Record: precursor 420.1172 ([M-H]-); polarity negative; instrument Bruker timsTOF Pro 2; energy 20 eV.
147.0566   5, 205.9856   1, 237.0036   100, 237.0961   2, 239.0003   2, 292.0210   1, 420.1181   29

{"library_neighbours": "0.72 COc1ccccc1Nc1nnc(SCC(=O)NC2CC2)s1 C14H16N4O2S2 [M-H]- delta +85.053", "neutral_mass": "421.1242", "formula": "C18H23N5O3S2", "precursor_ion": "C18H22N5O3S2-", "fragments": "147.0566 C8H7N2O-", "smiles": "COc1ccccc1Nc1nnc(SC(C)C(=O)N2CCN(C(C)=O)CC2)s1"}
